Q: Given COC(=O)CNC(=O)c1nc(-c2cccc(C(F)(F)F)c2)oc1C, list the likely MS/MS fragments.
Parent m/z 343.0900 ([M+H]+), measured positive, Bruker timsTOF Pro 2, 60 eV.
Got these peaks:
major (30-100%): 184.038
moderate (5-30%): 134.041 157.027 212.032
minor (0-5%): 137.020 145.027
Ion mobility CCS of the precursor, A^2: 178.3
